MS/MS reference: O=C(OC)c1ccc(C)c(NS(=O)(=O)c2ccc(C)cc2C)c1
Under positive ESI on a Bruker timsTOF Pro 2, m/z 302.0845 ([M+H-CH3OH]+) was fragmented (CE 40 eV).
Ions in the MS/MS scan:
DOMINANT (over 30%) at m/z 105.058, 104.050.
INTERMEDIATE (5 to 30%) at m/z 125.043, 78.047, 77.039, 91.055.
MINOR (up to 5%) at m/z 107.086, 194.098.
CCS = 168.3
